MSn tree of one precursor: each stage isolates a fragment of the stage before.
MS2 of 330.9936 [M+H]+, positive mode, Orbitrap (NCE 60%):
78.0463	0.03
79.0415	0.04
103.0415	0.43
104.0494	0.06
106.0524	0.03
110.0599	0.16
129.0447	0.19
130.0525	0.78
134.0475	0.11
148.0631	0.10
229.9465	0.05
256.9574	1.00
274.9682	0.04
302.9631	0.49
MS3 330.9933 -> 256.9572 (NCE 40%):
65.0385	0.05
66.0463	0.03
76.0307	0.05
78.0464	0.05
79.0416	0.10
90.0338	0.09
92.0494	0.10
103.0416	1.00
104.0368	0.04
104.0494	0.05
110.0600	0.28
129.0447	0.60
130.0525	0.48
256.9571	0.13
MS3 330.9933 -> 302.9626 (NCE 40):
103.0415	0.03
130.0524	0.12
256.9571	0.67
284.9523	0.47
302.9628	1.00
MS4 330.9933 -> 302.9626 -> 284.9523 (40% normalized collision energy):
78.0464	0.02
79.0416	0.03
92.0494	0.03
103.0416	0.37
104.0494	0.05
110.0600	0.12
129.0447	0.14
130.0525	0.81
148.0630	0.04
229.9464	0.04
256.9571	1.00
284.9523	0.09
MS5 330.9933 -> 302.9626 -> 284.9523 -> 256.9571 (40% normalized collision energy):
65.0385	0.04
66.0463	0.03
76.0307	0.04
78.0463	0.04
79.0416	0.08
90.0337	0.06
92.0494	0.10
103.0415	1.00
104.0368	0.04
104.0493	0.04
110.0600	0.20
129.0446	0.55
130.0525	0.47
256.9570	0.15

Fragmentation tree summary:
C11H12IN2O2+ -(C3H6O2)-> C8H6IN2+
C11H12IN2O2+ -(C2H4)-> C9H8IN2O2+ -(H2O)-> C9H6IN2O+ -(CO)-> C8H6IN2+
FORMULA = C11H11IN2O2
SMILES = CCOC(=O)c1nc2cc(C)ccn2c1I
